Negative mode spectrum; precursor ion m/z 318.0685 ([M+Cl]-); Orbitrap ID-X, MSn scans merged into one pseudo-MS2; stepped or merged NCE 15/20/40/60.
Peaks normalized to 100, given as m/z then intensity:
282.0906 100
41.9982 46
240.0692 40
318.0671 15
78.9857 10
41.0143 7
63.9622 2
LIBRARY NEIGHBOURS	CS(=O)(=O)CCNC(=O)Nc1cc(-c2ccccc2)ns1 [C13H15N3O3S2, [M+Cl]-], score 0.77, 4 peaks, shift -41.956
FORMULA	C12H17N3O3S
CLASS	Monoterpenoids
GROUPS	sulfone, guanidine, benzene ring
SMILES	CC(C)c1ccc(C(=O)N=C(N)N)cc1S(C)(=O)=O
